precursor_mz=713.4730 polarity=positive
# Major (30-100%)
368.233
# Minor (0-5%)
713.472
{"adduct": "[2M+Na]+", "formula": "C20H31N3O2", "instrument": "Bruker timsTOF Pro 2", "collision_energy": "20 eV", "ccs": "267.5"}
